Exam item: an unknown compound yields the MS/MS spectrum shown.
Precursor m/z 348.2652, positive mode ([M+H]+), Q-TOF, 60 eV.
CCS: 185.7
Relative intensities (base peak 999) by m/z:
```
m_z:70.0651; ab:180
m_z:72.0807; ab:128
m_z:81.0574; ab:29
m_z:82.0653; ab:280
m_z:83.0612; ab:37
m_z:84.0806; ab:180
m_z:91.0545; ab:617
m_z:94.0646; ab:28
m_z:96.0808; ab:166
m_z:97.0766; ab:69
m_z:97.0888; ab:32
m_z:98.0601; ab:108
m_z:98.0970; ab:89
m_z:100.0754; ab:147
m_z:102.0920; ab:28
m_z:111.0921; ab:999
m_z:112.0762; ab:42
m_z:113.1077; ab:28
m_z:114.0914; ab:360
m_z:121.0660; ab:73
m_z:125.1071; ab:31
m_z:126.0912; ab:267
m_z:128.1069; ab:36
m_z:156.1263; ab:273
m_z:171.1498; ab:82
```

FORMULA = C20H33N3O2
SMILES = CCC(CNC(=O)CN1CCN(CC(C)O)C(C)C1)c1ccccc1
